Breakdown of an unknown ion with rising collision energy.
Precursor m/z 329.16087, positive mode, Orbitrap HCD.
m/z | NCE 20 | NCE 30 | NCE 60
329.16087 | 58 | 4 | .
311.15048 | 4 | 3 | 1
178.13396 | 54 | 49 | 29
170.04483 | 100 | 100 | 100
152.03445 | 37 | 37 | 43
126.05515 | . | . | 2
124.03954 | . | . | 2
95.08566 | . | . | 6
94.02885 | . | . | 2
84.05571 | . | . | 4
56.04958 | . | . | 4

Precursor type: [M+H]+
Q: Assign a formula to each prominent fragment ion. 178.13396 C10H16N3+, 152.03445 C7H6NO3+
What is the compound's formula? C17H20N4O3
Structure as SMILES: COc1cc[nH]c(=O)c1C(=O)Nc1cc(C2CC3CCC2C3)[nH]n1
Molecule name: N-(5-{bicyclo[2.2.1]heptan-2-yl}-1H-pyrazol-3-yl)-4-methoxy-2-oxo-1,2-dihydropyridine-3-carboxamide
